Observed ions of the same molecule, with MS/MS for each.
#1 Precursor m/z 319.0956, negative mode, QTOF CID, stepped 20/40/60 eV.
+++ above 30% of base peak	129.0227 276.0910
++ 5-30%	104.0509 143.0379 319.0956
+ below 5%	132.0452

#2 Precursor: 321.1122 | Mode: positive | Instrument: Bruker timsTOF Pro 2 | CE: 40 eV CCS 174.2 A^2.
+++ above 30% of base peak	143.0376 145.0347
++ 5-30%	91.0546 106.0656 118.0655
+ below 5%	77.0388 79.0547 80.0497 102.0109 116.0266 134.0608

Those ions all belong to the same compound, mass 320.1029 from 319.0956 as [M-H]-, 320.1049 from 321.1122 as [M+H]+.
1. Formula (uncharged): C15H17ClN4O2
2. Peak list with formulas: from the [M+H]+ precursor, 143.0376 C6H8ClN2+; 118.0655 C8H8N+; 106.0656 C7H8N+; 91.0546 C7H7+
3. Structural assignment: Cc1nn(CC(=O)NC(C(N)=O)c2ccccc2)c(C)c1Cl
4. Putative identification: 2-[2-(4-chloro-3,5-dimethyl-1H-pyrazol-1-yl)acetamido]-2-phenylacetamide
